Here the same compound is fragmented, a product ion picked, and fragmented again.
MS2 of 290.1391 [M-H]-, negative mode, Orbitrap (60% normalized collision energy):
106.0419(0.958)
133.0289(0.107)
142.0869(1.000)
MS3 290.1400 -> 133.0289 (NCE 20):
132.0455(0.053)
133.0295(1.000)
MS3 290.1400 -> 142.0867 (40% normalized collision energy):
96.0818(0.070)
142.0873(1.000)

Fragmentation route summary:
C16H20NO4- -(C8H15NO2)-> C8H5O2-
C16H20NO4- -(C9H8O2)-> C7H12NO2-
Which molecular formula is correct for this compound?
C16H21NO4
Structure, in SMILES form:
COc1ccccc1CC(=O)N1CCC(CC(=O)O)CC1
